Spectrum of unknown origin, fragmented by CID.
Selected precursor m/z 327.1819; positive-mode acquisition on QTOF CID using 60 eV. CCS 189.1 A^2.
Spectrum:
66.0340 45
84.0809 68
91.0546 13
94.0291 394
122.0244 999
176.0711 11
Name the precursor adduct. [M+H]+
Formula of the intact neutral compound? C18H22N4O2
Structure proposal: O=C(c1ccc(OCC2CC2)nc1)N1CCCC(n2ccnc2)C1
